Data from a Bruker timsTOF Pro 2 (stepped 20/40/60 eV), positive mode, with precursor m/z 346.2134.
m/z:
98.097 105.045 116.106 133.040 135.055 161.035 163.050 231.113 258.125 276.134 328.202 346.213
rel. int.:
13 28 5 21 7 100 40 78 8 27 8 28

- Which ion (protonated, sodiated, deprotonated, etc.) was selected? [M+H]+
- neutral_monoisotopic_mass: 345.2052
- Formula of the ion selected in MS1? C19H28N3O3+
- The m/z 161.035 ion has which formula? C8H5N2O2+
- Molecular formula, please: C19H27N3O3
- Ring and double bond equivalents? 8
- Notes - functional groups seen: amide, alcohol, benzene ring, imidazole
- Proposed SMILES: CN(CC1CC(O)C1)C(=O)c1cccc2[nH]c(=O)n(CC(C)(C)C)c12
